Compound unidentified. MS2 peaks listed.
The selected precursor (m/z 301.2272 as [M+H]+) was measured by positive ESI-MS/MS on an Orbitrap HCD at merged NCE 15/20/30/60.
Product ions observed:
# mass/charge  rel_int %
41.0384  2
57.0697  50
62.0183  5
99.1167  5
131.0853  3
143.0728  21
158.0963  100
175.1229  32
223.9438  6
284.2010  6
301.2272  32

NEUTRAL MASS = 300.2202
PRECURSOR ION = C19H29N2O+
FRAGMENTS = 284.2010 C19H26NO+; 175.1229 C11H15N2+; 158.0963 C11H12N+; 143.0728 C10H9N+; 99.1167 C7H15+; 57.0697 C4H9+
NEUTRAL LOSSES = H3N (ammonia) to 284.2010
DIAGNOSTIC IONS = 57.0697 = butyl cation
FORMULA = C19H28N2O
RDBE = 7
GROUPS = amide, benzene ring, indole
NAME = N-[2-(5-methyl-1H-indol-3-yl)ethyl]-2-propylpentanamide
SMILES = c1(C)ccc2[nH]cc(CCNC(=O)C(CCC)CCC)c2c1
